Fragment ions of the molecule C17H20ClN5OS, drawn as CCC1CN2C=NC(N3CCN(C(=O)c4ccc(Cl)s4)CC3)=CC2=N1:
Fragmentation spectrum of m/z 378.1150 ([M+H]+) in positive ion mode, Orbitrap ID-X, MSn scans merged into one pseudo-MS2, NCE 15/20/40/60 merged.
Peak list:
378.115	100
144.951	40
214.009	35
72.984	29
70.065	9
191.129	5
116.956	4
166.098	4
